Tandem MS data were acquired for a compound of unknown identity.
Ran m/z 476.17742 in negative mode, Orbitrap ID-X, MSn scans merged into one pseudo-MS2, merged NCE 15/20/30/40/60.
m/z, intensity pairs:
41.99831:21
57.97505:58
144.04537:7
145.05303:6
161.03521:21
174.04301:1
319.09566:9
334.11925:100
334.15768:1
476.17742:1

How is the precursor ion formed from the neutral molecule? [M-H]-
Based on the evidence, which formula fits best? C25H27N5O3S
Identify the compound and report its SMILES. COc1ccc2[nH]cc(CCNC(=O)c3cccc(NC(=O)c4nnc(CC(C)C)s4)c3)c2c1
Which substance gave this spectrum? N-(3-{[2-(5-METHOXY-1H-INDOL-3-YL)ETHYL]CARBAMOYL}PHENYL)-5-(2-METHYLPROPYL)-1,3,4-THIADIAZOLE-2-CARBOXAMIDE
